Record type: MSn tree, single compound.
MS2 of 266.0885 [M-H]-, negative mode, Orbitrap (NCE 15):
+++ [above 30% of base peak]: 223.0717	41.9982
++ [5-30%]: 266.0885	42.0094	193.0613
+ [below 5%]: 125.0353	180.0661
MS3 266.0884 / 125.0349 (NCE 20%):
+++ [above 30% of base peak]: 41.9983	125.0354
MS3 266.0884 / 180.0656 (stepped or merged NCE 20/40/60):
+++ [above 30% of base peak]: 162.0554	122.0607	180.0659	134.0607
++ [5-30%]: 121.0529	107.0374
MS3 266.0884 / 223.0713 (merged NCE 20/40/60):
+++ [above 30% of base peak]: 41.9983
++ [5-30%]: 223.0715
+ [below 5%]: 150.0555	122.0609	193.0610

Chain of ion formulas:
C10H12N5O4-, minus C5H7N3O2 gives C5H5N2O2-
C10H12N5O4-, minus CH2N4O gives C9H10NO3-
C10H12N5O4-, minus HN3 gives C10H11N2O4-
Q: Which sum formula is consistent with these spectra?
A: C10H13N5O4
Q: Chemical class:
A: Pyrimidine 2,3-dideoxyribonucleosides
Q: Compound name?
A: zidovudine [azt]
Q: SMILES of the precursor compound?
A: Cc1cn(C2CC(N=[N+]=[N-])C(CO)O2)c(=O)[nH]c1=O
